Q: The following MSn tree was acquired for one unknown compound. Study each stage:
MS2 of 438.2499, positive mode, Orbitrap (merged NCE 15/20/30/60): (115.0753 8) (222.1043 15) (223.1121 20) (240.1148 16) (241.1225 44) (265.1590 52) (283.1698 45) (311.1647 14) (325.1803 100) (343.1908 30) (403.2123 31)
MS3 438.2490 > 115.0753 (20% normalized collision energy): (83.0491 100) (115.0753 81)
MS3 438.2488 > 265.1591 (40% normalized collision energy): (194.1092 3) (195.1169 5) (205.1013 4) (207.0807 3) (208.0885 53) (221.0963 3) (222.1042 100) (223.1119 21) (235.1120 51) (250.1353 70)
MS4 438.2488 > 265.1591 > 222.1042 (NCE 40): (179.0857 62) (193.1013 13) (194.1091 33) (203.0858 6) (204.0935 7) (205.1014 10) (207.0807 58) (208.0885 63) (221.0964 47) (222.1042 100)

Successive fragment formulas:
C23H36NO7+ -(C17H25NO5)-> C6H11O2+
C23H36NO7+ -(C4H15NO6)-> C19H21O+ -(C3H7)-> C16H14O+
{"adduct": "[M+NH4]+", "formula": "C23H32O7", "class": "Prenol lipids / Diterpenoids", "smiles": "COC(=O)C1(C)CCC(O)C2(C)c3c(O)cc(C(C)C)cc3C(O)C(OC(C)=O)C12"}
